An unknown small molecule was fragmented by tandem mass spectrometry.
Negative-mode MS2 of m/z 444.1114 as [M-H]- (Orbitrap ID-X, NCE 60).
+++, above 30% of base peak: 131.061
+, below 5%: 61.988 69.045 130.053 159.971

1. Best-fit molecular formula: C20H21Cl2N7O
2. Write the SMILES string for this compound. Cc1ccc(-n2nnnc2CN2CCN(C(=O)Nc3ccc(Cl)c(Cl)c3)CC2)cc1
